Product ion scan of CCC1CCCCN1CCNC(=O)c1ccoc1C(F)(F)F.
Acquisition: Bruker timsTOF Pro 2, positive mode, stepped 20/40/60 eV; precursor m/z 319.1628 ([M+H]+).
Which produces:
107.011	2	C4H2F3+
114.128	10	C7H16N+
120.009	36	C6H2NO2+
135.006	11	C5H2F3O+
140.015	39	C6H3FNO2+
163.001	37	C6H2F3O2+
166.031	6	C8H5FNO2+
186.037	23	C8H6F2NO2+
206.043	63	C8H7F3NO2+
319.164	100	C15H22F3N2O2+
